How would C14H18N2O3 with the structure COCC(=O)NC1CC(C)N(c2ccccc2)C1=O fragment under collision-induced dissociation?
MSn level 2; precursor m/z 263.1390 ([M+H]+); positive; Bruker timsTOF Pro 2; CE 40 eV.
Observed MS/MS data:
strong (>30%): 120.082 [C8H10N+] 118.066 [C8H8N+]
medium (5-30%): 174.092 [C11H12NO+] 160.077 [C10H10NO+] 146.097 [C10H12N+] 77.039 [C6H5+]
weak (<5%): 203.118 [C12H15N2O+] 134.098 [C9H12N+] 132.082 [C9H10N+] 132.045 [C8H6NO+] 131.074 [C9H9N+] 130.066 [C9H8N+] 104.049 [C7H6N+] 94.066 [C6H8N+] 93.058 [C6H7N+]
CCS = 159.3
